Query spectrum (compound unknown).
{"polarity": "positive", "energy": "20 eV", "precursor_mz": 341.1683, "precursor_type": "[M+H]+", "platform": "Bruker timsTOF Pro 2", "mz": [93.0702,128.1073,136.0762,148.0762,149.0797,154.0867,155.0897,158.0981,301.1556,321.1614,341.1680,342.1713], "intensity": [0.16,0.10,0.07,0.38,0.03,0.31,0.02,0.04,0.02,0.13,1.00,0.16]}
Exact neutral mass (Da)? 340.1598
What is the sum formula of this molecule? C17H22F2N2O3
RDBE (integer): 7
Which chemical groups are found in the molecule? alcohol, urea, benzene ring, piperidine, pyrrolidine
Any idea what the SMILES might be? O=C(NCCc1ccccc1OC(F)F)N1C2CCC1CC(O)C2
